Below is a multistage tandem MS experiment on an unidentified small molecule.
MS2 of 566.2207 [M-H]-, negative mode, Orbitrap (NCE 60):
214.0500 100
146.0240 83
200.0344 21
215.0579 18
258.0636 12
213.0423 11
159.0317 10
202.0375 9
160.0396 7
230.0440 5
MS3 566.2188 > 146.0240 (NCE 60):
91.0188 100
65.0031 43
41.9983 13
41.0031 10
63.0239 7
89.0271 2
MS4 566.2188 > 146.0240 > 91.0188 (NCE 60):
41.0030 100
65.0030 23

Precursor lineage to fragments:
C32H29FN5O4- -(C24H25FN4O2)-> C8H4NO2- -(C2HNO)-> C6H3O-
Molecular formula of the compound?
C32H30FN5O4
Compound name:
Mezigdomide
Translate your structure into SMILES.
N#Cc1ccc(N2CCN(Cc3ccc(COc4cccc5c4CN(C4CCC(=O)NC4=O)C5=O)cc3)CC2)c(F)c1
